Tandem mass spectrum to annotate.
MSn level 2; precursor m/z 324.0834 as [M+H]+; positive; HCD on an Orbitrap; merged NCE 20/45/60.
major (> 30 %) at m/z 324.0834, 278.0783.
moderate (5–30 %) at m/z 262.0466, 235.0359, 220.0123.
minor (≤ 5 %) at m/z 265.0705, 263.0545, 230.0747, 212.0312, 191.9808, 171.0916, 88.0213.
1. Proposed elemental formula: C14H17N3O2S2
2. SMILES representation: C1CCc2sc3nc(SC)nc(N(C)CC(=O)O)c3c2C1
